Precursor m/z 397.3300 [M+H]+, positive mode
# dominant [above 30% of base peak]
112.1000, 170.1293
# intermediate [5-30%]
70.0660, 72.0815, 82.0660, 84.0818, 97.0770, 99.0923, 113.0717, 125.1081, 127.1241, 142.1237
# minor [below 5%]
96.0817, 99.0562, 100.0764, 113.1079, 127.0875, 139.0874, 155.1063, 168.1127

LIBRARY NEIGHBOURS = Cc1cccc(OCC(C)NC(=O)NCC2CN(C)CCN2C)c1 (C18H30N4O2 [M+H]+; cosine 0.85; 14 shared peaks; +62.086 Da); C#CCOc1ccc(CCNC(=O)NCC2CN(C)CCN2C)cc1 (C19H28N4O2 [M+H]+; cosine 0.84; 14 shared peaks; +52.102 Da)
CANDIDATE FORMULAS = C22H43F3O2 (+3.0 ppm), C20H40N6O2 (+3.7 ppm), C25H42F2O (+5.9 ppm), C22H41FN4O (-9.4 ppm); 12 CHNOPSFCl formulas within 10 ppm
FORMULA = C20H40N6O2
PRECURSOR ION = C20H41N6O2+
FRAGMENTS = 170.1293 C8H16N3O+; 112.1000 C6H12N2+; 84.0818 C5H10N+
SMILES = CC(C)N1CCOC(CN2CCN(C(=O)NCC3CN(C)CCN3C)CC2)C1
INSTRUMENT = Bruker timsTOF Pro 2
COLLISION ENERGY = 60 eV
